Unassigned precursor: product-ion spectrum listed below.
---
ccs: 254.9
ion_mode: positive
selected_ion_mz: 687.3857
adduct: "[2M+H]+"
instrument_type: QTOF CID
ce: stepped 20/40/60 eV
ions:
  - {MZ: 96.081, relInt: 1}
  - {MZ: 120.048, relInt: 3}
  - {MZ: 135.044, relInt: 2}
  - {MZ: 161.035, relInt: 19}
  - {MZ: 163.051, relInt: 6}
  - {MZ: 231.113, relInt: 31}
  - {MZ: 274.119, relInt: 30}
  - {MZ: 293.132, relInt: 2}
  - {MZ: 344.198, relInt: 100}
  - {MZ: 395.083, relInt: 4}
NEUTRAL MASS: 343.1896
PRECURSOR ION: C38H51N6O6+
FRAGMENTS: 344.198 C19H26N3O3+; 274.119 C14H16N3O3+; 231.113 C13H15N2O2+
FORMULA: C19H25N3O3
RDBE: 9
GROUPS: amide; benzene ring; pyrrolidine; imidazole
NAME: 1-(2,2-dimethylpropyl)-7-{2-oxa-6-azaspiro[3.4]octane-6-carbonyl}-2,3-dihydro-1H-1,3-benzodiazol-2-one
SMILES: CC(C)(C)Cn1c(=O)[nH]c2cccc(C(=O)N3CCC4(COC4)C3)c21
